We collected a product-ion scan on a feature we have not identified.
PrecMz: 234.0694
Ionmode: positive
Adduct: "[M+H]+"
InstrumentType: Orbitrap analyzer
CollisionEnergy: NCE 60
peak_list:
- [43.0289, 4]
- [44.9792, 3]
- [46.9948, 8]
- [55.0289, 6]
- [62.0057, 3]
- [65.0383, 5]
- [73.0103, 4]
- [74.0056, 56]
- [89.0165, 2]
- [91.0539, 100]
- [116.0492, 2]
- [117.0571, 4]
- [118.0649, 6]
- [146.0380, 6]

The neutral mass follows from [M+H]+ as 234.0694 - 1.0073 = 233.0621 Da.
Accurate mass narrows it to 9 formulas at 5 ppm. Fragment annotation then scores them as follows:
C11H11N3OS -0.7 ppm, 100%
C5H10F3N3O4 -0.9 ppm, 50%
C9H13FNO3P +1.8 ppm, 55%
C8H9F2N3O3 +4.0 ppm, 60%
C6H11F4N3S +4.9 ppm, 89%
Assigned: C11H11N3OS; ppm error -0.7; rings + double bonds 8.
Proposed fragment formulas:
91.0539 C7H7+, loss of C4H5N3OS; benzyl/tropylium
46.9948 CH3S+, loss of C10H9N3O
44.9792 CHS+, loss of C10H11N3O
Structure: CSc1nc(=O)c(Cc2ccccc2)n[nH]1 (C11H11N3OS).
